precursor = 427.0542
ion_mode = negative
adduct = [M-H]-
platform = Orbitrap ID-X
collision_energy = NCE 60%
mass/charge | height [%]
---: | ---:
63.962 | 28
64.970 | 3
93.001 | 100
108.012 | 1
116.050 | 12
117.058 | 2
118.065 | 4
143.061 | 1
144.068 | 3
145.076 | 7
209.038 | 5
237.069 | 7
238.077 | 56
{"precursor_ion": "C18H20ClN2O4S2-", "fragments": "116.050 C8H6N-; 93.001 C2H5O2S-; 63.962 O2S-", "formula": "C18H21ClN2O4S2", "rdbe": "9", "smiles": "CCS(=O)(=O)N1CCc2ccc(NS(=O)(=O)Cc3ccc(Cl)cc3)cc2C1"}
